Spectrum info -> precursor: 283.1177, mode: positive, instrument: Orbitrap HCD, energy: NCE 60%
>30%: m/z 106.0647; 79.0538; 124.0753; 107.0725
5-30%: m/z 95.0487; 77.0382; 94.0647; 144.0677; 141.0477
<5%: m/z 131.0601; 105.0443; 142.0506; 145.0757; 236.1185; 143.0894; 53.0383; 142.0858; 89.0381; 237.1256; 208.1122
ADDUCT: [M+H]+
FORMULA: C15H14N4O2
NAME: 3-methyl-1-((6-methylpyridin-2-yl)methyl)-4-nitro-1H-indazole
SMILES: c1ccc(Cn2nc(C)c3c([N+](=O)[O-])cccc32)nc1C
